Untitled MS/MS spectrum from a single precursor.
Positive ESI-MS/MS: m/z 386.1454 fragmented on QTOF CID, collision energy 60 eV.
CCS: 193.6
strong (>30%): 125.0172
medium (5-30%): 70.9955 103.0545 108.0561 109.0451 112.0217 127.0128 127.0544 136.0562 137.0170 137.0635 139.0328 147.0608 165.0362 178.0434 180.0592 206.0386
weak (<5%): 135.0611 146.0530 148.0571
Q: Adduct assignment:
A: [M+H]+
Q: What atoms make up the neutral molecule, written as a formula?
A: C19H20FN5OS
Q: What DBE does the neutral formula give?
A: 12
Q: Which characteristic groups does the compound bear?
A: amide, secondary amine, benzene ring, piperazine, pyrazole, thiazole, aryl fluoride
Q: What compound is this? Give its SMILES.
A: O=C(c1sc(-c2cnn(C)c2)nc1C)N1CCNCC1c1cccc(F)c1
